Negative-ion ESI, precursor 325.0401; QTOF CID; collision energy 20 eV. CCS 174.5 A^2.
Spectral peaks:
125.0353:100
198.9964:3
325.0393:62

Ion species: [M-H]-. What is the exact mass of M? 326.0470. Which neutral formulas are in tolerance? C14H12ClFN2O4 (+1.3 ppm), C10H13F3N4OS2 (-2.8 ppm), C10H14O12 (-3.5 ppm), C9H15ClN4O5S (+6.8 ppm); 100 CHNOPSFCl formulas within 10 ppm. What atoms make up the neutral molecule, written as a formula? C14H12ClFN2O4. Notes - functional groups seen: carboxylic acid; amide; benzene ring; aryl fluoride; aryl chloride. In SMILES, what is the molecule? O=C(NC(CC(=O)O)c1ccc(Cl)c(F)c1)c1ncoc1C.
